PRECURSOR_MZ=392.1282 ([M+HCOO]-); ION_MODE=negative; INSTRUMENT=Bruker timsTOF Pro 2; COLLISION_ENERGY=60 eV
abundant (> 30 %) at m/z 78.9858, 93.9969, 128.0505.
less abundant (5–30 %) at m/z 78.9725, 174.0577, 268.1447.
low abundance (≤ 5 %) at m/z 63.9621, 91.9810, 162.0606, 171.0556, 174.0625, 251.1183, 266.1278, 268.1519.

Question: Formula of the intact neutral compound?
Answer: C17H21N3O3S
Question: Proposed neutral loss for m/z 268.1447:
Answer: C2H4O4S
Question: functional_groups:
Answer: amide, sulfonamide, benzene ring, pyridine, piperidine
Question: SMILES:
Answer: CS(=O)(=O)N1CCC(CNC(=O)c2ccc3ncccc3c2)CC1
